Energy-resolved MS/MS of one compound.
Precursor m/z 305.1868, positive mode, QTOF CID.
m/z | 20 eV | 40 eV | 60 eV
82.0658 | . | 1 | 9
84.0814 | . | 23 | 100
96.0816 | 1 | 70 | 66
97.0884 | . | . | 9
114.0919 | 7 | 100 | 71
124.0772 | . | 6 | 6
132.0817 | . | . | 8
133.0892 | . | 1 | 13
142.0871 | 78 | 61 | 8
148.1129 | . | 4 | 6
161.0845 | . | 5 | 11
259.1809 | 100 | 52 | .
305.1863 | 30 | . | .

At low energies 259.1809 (C16H23N2O+) dominates the spectrum; 84.0814 (C5H10N+) does so at high energies.
{"adduct": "[M+H]+", "fragments": "259.1809 C16H23N2O+, 161.0845 C10H11NO+, 142.0871 C7H12NO2+, 133.0892 C9H11N+, 114.0919 C6H12NO+, 96.0816 C6H10N+, 84.0814 C5H10N+", "formula": "C17H24N2O3", "smiles": "Cc1cc(C)c(NC(=O)CN2CCCC2(C)C(=O)O)c(C)c1"}
